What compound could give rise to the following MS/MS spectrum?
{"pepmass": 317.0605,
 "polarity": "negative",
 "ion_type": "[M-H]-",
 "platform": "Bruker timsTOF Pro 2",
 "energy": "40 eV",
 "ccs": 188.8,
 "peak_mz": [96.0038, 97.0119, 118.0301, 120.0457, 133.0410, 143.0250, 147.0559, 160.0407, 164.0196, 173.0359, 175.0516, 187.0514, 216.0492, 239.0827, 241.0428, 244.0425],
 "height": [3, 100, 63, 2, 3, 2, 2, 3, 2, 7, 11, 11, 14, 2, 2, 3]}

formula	C15H14N2O4S
smiles	Cc1csc(C(=O)Nc2ccc(C(=O)NCC(=O)O)cc2)c1
